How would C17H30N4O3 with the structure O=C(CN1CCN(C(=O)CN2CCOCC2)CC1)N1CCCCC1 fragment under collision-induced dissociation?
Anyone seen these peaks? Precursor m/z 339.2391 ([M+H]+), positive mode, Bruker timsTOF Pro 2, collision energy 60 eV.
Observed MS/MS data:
masses: [70.066,72.081,98.060,100.076]
heights: [9,4,12,100]
